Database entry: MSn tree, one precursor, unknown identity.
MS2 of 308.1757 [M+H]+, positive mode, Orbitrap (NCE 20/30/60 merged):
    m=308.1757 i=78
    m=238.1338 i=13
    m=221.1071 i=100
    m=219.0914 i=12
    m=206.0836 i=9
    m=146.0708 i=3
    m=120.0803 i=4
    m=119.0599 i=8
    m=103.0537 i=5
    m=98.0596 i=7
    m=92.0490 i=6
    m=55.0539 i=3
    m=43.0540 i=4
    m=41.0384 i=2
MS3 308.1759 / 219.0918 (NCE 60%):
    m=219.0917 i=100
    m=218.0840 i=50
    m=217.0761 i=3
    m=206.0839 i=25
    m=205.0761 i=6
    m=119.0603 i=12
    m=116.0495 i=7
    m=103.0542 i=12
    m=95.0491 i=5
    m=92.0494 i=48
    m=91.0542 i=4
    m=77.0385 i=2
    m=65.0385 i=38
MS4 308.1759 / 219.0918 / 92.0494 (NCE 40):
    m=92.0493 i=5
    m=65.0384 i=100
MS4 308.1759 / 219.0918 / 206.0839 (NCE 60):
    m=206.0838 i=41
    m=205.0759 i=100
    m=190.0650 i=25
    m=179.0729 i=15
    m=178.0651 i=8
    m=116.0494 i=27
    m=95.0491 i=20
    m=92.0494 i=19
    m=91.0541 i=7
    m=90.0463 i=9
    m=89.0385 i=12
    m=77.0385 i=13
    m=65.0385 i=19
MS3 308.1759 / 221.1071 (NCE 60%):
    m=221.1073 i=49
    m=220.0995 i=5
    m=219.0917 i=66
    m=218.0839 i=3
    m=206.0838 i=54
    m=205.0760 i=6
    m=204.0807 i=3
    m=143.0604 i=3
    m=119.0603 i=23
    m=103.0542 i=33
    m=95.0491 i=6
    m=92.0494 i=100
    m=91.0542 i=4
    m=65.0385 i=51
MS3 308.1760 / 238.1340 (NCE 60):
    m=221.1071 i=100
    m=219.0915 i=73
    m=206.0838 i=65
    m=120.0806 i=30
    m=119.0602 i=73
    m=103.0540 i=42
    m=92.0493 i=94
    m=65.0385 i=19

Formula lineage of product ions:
C19H22N3O+, minus C4H11NO gives C15H11N2+, minus C9H5N gives C6H6N+
C19H22N3O+, minus C4H11NO gives C15H11N2+, minus CH gives C14H10N2+
C19H22N3O+, minus C4H9NO gives C15H13N2+
C19H22N3O+, minus C4H6O gives C15H16N3+
Provide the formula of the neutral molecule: C19H21N3O
Structure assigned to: N-[1-(1H-benzimidazol-2-yl)-2-phenylethyl]-2-methylpropanamide
SMILES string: CC(C)C(=O)NC(Cc1ccccc1)c1nc2ccccc2[nH]1
